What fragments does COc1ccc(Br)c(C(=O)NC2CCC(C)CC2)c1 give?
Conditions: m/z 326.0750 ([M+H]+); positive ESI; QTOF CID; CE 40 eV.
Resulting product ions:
- +++ [30-100%]: 108.058 [C7H8O+]; 171.953 [C6H5BrO+]; 212.956 [C8H6BrO2+]
- ++ [5-30%]: 97.102 [C7H13+]; 151.064 [C8H9NO2+]; 184.960 [C7H6BrO+]; 186.976 [C7H8BrO+]; 229.982 [C8H9BrNO2+]
Collision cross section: 167.6
